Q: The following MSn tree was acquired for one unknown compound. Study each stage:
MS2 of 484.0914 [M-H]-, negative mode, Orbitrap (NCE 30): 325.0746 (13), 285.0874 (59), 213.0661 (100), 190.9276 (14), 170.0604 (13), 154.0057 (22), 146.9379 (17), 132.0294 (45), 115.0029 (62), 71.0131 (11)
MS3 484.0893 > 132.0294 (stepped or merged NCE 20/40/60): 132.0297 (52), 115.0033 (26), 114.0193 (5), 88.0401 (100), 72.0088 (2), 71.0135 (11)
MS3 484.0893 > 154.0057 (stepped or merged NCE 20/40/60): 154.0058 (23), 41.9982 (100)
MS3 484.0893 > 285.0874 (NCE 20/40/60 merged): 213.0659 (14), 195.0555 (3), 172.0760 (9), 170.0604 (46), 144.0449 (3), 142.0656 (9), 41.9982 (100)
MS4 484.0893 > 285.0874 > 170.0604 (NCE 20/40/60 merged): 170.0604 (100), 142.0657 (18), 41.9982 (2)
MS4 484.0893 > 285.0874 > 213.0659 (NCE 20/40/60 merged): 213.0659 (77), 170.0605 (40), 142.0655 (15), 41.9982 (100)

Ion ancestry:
C23H19ClN3O7- -(C19H13ClN2O3)-> C4H6NO4-
C23H19ClN3O7- -(C16H14N2O6)-> C7H5ClNO-
C23H19ClN3O7- -(C8H6ClNO3)-> C15H13N2O4- -(C4H5NO3)-> C11H8NO-
C23H19ClN3O7- -(C8H6ClNO3)-> C15H13N2O4- -(C3H4O2)-> C12H9N2O2-
{"formula": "C23H20ClN3O7", "smiles": "c1cc(Cl)ccc1C(=O)NC(Cc1cc(=O)[nH]c2ccccc12)C(=O)NC(CC(=O)O)C(=O)O"}
